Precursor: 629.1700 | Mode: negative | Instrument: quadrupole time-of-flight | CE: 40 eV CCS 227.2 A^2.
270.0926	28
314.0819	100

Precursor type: [2M-H]-
Molecular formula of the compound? C12H17N3O5S
Which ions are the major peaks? 314.0819 C12H16N3O5S-
